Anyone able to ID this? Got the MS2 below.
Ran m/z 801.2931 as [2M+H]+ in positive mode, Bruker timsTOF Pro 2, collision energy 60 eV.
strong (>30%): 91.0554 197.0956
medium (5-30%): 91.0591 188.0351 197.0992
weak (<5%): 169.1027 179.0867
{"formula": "C24H20N2O4", "smiles": "c1cccc(C(NC(=O)c2ccc3c(c2)C(=O)N(C)C3=O)c2ccccc2OC)c1"}
